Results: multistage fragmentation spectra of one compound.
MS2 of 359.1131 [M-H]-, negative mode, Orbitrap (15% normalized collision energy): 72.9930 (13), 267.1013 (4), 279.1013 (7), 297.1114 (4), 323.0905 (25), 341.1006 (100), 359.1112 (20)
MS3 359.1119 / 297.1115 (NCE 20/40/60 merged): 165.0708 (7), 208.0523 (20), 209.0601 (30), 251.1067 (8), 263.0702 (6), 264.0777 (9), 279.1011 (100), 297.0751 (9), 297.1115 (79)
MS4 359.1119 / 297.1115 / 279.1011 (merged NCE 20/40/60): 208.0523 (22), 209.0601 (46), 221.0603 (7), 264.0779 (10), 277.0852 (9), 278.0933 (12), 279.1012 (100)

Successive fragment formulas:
C19H19O7-, minus CH2O3 gives C18H17O4-, minus H2O gives C18H15O3-
{"formula": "C19H20O7", "class": "Tetralins", "smiles": "CC1CC(=O)C2C(O)(C1)CC(O)C13OC21C(=O)c1cccc(O)c1C3O"}
